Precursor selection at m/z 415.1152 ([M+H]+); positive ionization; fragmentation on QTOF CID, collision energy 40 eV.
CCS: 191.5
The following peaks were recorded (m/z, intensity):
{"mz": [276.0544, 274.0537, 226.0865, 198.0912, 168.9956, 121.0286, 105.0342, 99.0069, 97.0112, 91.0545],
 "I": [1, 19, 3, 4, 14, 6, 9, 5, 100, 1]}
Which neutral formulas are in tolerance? C19H22ClF2N2O2P (+0.9 ppm), C12H22F4N2O7S (-1.1 ppm), C21H22N2O3S2 (+1.8 ppm), C17H23Cl2F3N2O2 (-2.3 ppm), C15H19ClN6O6 (+5.9 ppm); 234 CHNOPSFCl formulas within 10 ppm. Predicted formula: C21H22N2O3S2. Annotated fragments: 274.0537 C14H12NO3S+, 168.9956 C7H5O3S+, 97.0112 C5H5S+. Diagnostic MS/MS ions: 105.0342 = benzoyl. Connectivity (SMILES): CCN(Cc1cccs1)C(=O)c1cccc(S(=O)(=O)NCc2ccccc2)c1. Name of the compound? 3-(benzylsulfamoyl)-N-ethyl-N-[(thiophen-2-yl)methyl]benzamide.
